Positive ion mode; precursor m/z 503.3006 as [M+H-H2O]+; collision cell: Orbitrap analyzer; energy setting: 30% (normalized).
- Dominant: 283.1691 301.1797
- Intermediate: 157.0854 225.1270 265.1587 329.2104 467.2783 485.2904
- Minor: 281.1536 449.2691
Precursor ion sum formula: C29H43O7+
Molecular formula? C29H44O8
Classification: Triterpenoids
Title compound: Cyasterone
Identify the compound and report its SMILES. CC1OC(=O)C(C)C1CC(O)C(C)(O)C1CCC2(O)C3=CC(=O)C4CC(O)C(O)CC4(C)C3CCC12C
